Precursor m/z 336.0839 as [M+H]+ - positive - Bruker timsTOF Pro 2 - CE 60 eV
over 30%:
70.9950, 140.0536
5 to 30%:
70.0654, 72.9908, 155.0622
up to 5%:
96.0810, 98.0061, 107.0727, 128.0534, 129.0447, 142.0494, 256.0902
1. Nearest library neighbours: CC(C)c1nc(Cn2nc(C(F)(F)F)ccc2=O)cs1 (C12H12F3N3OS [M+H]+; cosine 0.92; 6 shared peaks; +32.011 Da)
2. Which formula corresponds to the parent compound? C15H17N3O2S2
3. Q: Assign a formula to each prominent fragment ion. 155.0622 C7H11N2S+; 140.0536 C7H10NS+; 98.0061 C4H4NS+
4. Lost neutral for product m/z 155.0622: C8H7NO2S
5. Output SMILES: CC(C)c1nc(CN(c2ccc(C#N)cc2)S(C)(=O)=O)cs1
